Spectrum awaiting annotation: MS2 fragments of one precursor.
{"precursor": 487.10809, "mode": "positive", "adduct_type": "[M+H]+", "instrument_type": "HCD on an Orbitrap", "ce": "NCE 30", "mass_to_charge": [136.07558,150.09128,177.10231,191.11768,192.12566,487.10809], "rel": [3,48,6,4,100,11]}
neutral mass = 486.1007
precursor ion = C20H22F3N4O3S2+
fragments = 192.12566 C11H16N2O+, 177.10231 C10H13N2O+, 150.09128 C9H12NO+
formula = C20H21F3N4O3S2
rdbe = 11
smiles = COc1cccc(N2CCN(S(=O)(=O)c3cc(-c4cc(C(F)(F)F)[nH]n4)sc3C)CC2)c1
name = 1-(3-METHOXYPHENYL)-4-({2-METHYL-5-[5-(TRIFLUOROMETHYL)-1H-PYRAZOL-3-YL]THIOPHEN-3-YL}SULFONYL)PIPERAZINE
